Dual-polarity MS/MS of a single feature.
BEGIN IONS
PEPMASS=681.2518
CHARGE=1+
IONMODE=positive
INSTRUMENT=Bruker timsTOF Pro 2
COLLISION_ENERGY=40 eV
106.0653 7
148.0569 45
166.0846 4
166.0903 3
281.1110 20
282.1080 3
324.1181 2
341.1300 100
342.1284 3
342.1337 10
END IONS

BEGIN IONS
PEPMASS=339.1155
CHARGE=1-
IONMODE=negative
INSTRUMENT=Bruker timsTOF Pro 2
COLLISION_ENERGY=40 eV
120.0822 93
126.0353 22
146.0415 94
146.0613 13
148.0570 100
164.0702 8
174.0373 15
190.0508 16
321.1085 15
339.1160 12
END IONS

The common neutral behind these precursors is 340.1223 from 681.2518 as [2M+H]+, 340.1228 from 339.1155 as [M-H]-.
What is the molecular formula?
C19H17FN2O3
Interpreted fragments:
from the [M-H]- precursor, 190.0508 C10H8NO3-; 148.0570 C9H7FN-; 146.0415 C9H5FN-; 126.0353 C9H4N-; 120.0822 C8H10N-
Proposed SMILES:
C(Cc1ccc(NC(=O)Cc2c[nH]c3ccc(F)cc23)cc1)C(=O)O
Compound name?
3-{4-[2-(5-fluoro-1H-indol-3-yl)acetamido]phenyl}propanoic acid
